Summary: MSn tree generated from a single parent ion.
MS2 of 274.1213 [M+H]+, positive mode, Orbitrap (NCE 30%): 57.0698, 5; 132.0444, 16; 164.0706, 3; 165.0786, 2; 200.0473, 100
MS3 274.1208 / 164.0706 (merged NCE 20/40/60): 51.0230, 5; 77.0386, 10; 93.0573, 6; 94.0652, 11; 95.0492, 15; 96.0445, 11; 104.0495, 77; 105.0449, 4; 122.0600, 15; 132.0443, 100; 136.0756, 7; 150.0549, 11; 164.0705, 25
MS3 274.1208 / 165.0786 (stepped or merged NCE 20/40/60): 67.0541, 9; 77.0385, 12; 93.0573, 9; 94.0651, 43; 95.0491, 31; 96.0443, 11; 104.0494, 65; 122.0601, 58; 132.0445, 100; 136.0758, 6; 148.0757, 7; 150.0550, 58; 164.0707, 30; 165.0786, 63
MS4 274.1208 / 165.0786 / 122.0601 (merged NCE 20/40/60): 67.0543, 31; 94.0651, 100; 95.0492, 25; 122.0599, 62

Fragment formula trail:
C13H21ClNO3+, minus C4H11ClO gives C9H10NO2+
C13H21ClNO3+, minus C4H10ClO gives C9H11NO2+, minus C2H3O gives C7H8NO+
Formula: C13H20ClNO3
Smiles: COc1c(O)ccc(C(O)CNC(C)(C)C)c1Cl
